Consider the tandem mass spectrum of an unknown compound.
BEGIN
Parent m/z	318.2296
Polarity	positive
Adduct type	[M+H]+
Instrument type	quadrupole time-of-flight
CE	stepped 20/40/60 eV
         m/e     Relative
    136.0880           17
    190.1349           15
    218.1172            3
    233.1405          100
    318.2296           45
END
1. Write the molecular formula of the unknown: C17H27N5O
2. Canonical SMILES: CCc1cc(N2CCC(NC(=O)N3CCCC3C)CC2)ncn1
